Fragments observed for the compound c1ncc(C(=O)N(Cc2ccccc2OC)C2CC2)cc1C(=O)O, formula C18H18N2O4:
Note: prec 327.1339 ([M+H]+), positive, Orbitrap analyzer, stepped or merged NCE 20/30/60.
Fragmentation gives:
strong (>30%): 91.0539 121.0646 165.0656 176.1071 207.0764 327.1342
medium (5-30%): 109.0645 140.0338 147.0551 152.0340 164.0703 193.0605
